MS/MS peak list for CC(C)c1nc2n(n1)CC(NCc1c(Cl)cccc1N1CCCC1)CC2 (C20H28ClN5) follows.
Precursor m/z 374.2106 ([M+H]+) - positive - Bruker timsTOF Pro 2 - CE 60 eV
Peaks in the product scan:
Abundant, > 30 %:
117.0581,194.0737
Less abundant, 5–30 %:
125.0161,131.0737,144.0818,152.0269,157.0898,192.0584
CCS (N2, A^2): 187.4
